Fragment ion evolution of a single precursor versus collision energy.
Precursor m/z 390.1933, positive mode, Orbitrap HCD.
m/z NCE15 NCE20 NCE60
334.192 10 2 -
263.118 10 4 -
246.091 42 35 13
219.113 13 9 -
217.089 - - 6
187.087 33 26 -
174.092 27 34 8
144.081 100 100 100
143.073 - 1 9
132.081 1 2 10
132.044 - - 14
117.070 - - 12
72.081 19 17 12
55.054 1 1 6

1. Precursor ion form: [M+H]+
2. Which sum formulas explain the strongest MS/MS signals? 187.087 C11H11N2O+; 144.081 C10H10N+; 132.081 C9H10N+; 72.081 C4H10N+
3. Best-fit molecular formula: C22H23N5O2
4. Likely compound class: Benzo-1,2,3-triazines
5. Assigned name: EiM07-17983
6. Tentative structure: CC(C)C(C(=O)NCCc1c[nH]c2ccccc12)n1nnc2ccccc2c1=O
